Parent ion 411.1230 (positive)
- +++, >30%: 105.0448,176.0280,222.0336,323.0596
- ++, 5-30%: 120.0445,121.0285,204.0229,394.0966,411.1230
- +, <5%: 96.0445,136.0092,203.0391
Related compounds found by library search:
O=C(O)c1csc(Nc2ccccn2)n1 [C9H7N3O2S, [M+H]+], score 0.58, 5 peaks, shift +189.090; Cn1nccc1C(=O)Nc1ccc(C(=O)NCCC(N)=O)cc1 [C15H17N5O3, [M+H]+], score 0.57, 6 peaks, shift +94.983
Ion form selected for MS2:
[M+H]+
Best-fit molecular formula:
C19H18N6O3S
Can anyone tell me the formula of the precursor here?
C19H19N6O3S+
Please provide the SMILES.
NC(=O)CCNC(=O)c1ccc(NC(=O)c2csc(Nc3ccccn3)n2)cc1
MS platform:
Orbitrap ID-X
Energy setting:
NCE 15/20/60 merged
